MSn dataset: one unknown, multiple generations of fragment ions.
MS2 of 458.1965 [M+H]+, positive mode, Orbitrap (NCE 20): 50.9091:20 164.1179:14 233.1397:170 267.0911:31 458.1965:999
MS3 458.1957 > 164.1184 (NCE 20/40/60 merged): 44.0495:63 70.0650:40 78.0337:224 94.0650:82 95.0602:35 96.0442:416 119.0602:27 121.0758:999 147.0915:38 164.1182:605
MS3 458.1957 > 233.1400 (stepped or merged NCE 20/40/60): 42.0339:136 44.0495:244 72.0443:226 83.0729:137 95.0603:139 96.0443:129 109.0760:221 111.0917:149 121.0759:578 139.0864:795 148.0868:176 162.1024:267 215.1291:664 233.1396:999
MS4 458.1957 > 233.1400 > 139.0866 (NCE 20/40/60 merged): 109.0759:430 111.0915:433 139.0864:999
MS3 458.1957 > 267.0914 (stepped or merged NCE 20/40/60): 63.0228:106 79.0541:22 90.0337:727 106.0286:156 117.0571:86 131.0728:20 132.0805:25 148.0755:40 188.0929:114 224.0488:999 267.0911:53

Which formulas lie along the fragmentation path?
C21H28N7O3S+ -(C12H14N4O3S)-> C9H14N3+
C21H28N7O3S+ -(C9H11N3O2S)-> C12H17N4O+ -(C5H6N2)-> C7H11N2O+
Anyone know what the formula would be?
C21H27N7O3S
SMILES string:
C1CN(C(=O)CN(C)S(=O)(=O)c2ccc3c(c2)nnn3C(C)C)CCN1c1ccccn1
